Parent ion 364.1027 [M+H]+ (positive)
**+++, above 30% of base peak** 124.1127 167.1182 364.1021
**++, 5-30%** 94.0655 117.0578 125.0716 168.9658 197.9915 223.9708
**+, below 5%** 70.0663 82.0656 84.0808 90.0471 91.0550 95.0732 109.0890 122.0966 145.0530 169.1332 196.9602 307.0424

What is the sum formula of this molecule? C17H22BrN3O
Predicted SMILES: CC1CN(C2CC2)CC1NC(=O)N1Cc2ccc(Br)cc2C1
Instrument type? Bruker timsTOF Pro 2
Collision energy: stepped 20/40/60 eV
Collision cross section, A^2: 184.2
